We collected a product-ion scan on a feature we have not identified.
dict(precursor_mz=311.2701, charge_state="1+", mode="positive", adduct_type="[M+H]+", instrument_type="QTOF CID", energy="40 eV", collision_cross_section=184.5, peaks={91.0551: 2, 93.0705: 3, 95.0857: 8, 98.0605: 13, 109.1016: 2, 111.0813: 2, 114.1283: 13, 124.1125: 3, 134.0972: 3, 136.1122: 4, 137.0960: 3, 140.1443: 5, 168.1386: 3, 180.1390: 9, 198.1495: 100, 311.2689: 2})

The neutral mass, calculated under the [M+H]+ assumption, is 311.2701 - 1.0073 = 310.2628 Da.
3 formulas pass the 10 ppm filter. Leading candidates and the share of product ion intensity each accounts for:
C18H34N2O2 +2.6 ppm, 97%
C11H31FN8O +7.5 ppm, 7%
C13H32F2N6 -9.1 ppm, 9%
C18H34N2O2 accounts for m/z 198.1495 as C11H20NO2+, something the runner-up C13H32F2N6 cannot do.
Of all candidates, C18H34N2O2 explains the product ions best (+2.6 ppm, RDBE 3).
Top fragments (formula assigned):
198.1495 C11H20NO2+, loss of C7H15N
180.1390 C11H18NO+, loss of C7H17NO
168.1386 C10H18NO+, loss of C8H17NO
140.1443 C9H18N+, loss of C9H17NO2
137.0960 C9H13O+, loss of C9H22N2O
136.1122 C9H14N+, loss of C9H21NO2
114.1283 C7H16N+, loss of C11H19NO2
98.0605 C5H8NO+, loss of C13H27NO
95.0857 C7H11+, loss of C11H24N2O2
Suggested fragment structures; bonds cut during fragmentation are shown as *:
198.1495 *CCNC(=O)CCCC1CCOCC1
140.1443 *CCN1CCCC(C)(C)C1
114.1283 *N1CCCC(C)(C)C1
95.0857 *CCCC(C)(C)C*
The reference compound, O1CCC(CCCC(=O)NCCN2CCCC(C)(C)C2)CC1, has the formula C18H34N2O2.
